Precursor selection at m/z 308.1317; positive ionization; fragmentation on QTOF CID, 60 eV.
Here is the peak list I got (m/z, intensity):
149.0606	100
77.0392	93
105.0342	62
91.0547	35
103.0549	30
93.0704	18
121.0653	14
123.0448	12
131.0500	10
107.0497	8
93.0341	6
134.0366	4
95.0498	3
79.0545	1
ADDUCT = [M+H]+
NEUTRAL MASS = 307.1242
PRECURSOR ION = C16H22NO3S+
DIAGNOSTIC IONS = 91.0547 = benzyl/tropylium; 77.0392 = phenyl
FORMULA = C16H21NO3S
RDBE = 7
GROUPS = amide, thioether, benzene ring
NAME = N-cyclopentyl-2-{[(2,3-dihydro-1,4-benzodioxin-5-yl)methyl]sulfanyl}acetamide
SMILES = O=C(CSCc1cccc2c1OCCO2)NC1CCCC1
